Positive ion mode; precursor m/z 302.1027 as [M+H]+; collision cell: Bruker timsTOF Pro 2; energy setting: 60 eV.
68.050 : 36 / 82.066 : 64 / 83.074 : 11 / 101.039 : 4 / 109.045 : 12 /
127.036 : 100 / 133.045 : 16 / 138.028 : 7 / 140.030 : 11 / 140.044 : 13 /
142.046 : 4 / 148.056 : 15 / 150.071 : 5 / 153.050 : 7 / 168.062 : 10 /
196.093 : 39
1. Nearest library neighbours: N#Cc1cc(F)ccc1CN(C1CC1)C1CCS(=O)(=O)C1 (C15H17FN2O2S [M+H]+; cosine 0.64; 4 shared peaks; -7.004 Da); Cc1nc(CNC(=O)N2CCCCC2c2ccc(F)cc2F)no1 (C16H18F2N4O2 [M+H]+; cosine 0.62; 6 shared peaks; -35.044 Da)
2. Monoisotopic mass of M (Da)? 301.0948
3. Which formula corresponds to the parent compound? C14H17F2NO2S
4. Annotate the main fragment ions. 196.093 C11H12F2N+; 127.036 C7H5F2+; 82.066 C5H8N+
5. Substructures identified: sulfonamide, benzene ring, piperidine, aryl fluoride
6. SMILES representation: N1(S(=O)(=O)C2CC2)CCC(c2c(F)cccc2F)CC1
